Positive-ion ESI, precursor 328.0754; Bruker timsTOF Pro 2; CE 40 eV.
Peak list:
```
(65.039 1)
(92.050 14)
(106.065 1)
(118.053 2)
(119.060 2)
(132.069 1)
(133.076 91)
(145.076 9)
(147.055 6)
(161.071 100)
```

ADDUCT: [M+H]+
FORMULA: C16H13N3O3S
SMILES: CN1C(=O)CN(S(=O)(=O)c2cccc(C#N)c2)c2ccccc21
